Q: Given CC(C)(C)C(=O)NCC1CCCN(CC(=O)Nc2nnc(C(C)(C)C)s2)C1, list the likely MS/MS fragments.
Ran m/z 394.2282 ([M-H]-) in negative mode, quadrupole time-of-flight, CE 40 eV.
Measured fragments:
279.182; 100
156.060; 54 C6H10N3S-
394.227; 40 C19H32N5O2S-
209.166; 9 C12H21N2O-
